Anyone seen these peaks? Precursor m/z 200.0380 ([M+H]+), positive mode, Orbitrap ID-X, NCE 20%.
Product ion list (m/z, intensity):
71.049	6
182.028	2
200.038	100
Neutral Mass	199.0303
Precursor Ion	C8H10NO3S+
Formula	C8H9NO3S
Groups	carboxylic acid; thiazole
Smiles	O=C(O)c1csc(C2CCCO2)n1
